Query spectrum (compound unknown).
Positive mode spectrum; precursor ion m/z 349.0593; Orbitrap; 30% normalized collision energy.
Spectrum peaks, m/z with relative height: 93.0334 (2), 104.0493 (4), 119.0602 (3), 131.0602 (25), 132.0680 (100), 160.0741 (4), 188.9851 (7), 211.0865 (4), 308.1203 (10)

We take [M+H]+, so the intact neutral weighs 349.0593 - 1.0073 = 348.0520 Da.
Filtering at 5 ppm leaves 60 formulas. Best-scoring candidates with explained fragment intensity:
C12H14F2N4O2S2 -1.7 ppm, 91%
C17H9ClN6O -1.8 ppm, 91%
C16H13ClN2O5 +2.1 ppm, 91%
C14H12N4O5S -2.3 ppm, 93%
On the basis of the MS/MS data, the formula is C14H12N4O5S (-2.3 ppm; 11 rings and double bonds).
Fragment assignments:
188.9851 C6H5O5S+, loss of C8H8N4
160.0741 C8H8N4+, loss of C6H5O5S
Fragment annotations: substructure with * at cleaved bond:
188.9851 *S(=O)(=O)c1cc(C(=O)O)oc1C
160.0741 *Nc1ccccc1-n1ccnn1
With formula C14H12N4O5S, the structure that explains the spectrum is Cc1oc(C(=O)O)cc1S(=O)(=O)Nc1ccccc1-n1ccnn1.
